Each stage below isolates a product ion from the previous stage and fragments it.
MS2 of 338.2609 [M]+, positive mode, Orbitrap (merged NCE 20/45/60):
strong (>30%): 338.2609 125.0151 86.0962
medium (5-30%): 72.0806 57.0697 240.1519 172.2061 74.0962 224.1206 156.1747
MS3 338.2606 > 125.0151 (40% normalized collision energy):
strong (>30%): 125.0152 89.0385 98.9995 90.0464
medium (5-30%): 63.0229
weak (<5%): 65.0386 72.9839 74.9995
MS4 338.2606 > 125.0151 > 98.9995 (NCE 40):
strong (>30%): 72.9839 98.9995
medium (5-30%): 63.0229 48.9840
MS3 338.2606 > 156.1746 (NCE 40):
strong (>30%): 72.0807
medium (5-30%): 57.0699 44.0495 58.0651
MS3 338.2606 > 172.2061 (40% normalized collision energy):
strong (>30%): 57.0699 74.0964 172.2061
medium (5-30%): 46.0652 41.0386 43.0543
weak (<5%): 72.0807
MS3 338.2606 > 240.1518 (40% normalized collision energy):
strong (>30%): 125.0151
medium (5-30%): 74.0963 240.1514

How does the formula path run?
C21H37ClN+ -(C14H31N)-> C7H6Cl+ -(C2H2)-> C5H4Cl+
C21H37ClN+ -(C11H15Cl)-> C10H22N+
C21H37ClN+ -(C10H11Cl)-> C11H26N+
C21H37ClN+ -(C7H14)-> C14H23ClN+
Top-ranked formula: C21H37ClN+
So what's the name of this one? Clofilium
Molecular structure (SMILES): CCCCCCC[N+](CC)(CC)CCCCc1ccc(Cl)cc1
